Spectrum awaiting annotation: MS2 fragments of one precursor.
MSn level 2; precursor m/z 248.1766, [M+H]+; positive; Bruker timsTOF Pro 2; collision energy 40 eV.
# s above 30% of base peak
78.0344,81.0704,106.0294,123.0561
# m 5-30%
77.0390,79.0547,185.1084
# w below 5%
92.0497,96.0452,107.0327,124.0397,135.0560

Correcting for [M+H]+, the parent compound comes out at 248.1766 - 1.0073 = 247.1693 Da.
Note: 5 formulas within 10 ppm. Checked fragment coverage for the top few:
C11H22FN3O2 -1.1 ppm, 15%
C12H26NO2P -3.2 ppm, 15%
C14H21N3O +3.5 ppm, 96%
C13H26ClNO -3.9 ppm, 0%
C7H18FN9 +9.7 ppm, 25%
m/z 123.0561 cannot arise from C7H18FN9, but from C14H21N3O it is readily C6H7N2O+.
Top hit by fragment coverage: C14H21N3O [+3.5 ppm, RDBE 6]
Assigned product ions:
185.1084 C12H13N2+, loss of C2H9NO
123.0561 C6H7N2O+, loss of C8H15N
106.0294 C6H4NO+, loss of C8H18N2
81.0704 C6H9+, loss of C8H13N3O
79.0547 C6H7+, loss of C8H15N3O
78.0344 C5H4N+, loss of C9H18N2O
77.0390 C6H5+, loss of C8H17N3O
Pretty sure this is N-{[1-(dimethylamino)cyclopentyl]methyl}pyridine-2-carboxamide, C14H21N3O, SMILES C1CCC(CNC(=O)c2ccccn2)(N(C)C)C1.
